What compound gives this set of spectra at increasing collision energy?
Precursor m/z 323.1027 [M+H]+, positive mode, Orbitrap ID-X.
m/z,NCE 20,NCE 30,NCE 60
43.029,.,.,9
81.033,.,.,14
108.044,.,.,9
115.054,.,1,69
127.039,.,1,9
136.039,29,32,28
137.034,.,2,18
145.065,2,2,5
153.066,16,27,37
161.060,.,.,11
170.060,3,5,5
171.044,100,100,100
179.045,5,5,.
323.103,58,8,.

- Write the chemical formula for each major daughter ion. 171.044 C11H7O2+, 153.066 C7H9N2O2+, 136.039 C7H6NO2+, 115.054 C9H7+, 81.033 C5H5O+
- Best-fit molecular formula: C18H14N2O4
- What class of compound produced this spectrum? Benzenoids > Naphthalenes > Naphthalenecarboxylic acids and derivatives
- Give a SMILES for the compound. O=C(NN=Cc1ccc(O)c(O)c1)c1cc2ccccc2cc1O
- What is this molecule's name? Dynasore
